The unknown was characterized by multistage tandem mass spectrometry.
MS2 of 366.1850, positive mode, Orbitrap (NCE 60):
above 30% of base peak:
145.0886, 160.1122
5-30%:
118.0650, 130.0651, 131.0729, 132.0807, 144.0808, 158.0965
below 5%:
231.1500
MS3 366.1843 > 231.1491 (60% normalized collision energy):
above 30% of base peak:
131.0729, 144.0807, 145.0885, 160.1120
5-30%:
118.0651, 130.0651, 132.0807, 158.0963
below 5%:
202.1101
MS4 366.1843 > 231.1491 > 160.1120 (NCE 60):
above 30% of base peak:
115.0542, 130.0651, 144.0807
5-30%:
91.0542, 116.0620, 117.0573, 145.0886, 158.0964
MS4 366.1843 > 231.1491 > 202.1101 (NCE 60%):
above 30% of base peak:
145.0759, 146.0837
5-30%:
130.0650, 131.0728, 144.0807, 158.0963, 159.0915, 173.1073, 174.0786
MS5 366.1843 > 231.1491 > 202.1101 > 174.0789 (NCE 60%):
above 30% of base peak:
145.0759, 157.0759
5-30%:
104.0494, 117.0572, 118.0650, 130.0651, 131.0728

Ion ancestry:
C18H28N3O3S+ -(C4H9NO2S)-> C14H19N2O+ -(C3H5NO)-> C11H14N+
C18H28N3O3S+ -(C4H9NO2S)-> C14H19N2O+ -(C2H5)-> C12H14N2O+ -(C2H4)-> C10H10N2O+
Give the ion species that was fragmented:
[M+H]+
Elemental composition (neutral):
C18H27N3O3S
Best-matching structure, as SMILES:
C(CN1CCS(=O)(=O)CC1)NC(=O)C1(c2ccc(N(C)C)cc2)CC1
